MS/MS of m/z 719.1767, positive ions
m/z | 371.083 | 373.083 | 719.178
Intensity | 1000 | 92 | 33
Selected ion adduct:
[2M+Na]+
Q: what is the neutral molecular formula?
C20H16N2O2S
Instrument:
Bruker timsTOF Pro 2
Which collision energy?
20 eV
CCS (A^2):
254.9
